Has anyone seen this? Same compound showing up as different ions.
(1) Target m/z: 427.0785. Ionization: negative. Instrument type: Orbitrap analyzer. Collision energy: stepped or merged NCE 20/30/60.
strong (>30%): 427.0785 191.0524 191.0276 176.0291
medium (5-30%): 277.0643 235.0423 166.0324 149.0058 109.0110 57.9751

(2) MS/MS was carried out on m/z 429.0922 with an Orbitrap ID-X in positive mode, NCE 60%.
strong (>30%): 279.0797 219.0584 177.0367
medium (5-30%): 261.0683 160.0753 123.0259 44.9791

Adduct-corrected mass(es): 428.0858 from 427.0785 as [M-H]-, 428.0849 from 429.0922 as [M+H]+.
Formula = C21H20N2O4S2
Fragments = from the [M+H]+ precursor, 279.0797 C13H15N2O3S+, 261.0683 C13H13N2O2S+, 219.0584 C11H11N2OS+, 123.0259 C7H7S+, 44.9791 CHS+
Smiles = COc1ccc(-c2nc(NC(=O)CSc3ccccc3)sc2CCC(=O)O)cc1
